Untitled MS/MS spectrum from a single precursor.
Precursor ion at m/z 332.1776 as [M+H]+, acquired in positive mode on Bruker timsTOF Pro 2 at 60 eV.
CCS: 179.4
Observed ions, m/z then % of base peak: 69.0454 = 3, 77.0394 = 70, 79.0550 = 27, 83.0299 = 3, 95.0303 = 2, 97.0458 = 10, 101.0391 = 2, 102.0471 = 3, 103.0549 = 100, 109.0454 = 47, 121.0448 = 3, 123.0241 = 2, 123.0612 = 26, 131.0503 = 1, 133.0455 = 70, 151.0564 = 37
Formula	C18H22FN3O2
Smiles	CCc1ccc(F)cc1C(=O)NC1CC(Cn2cccn2)CC1O
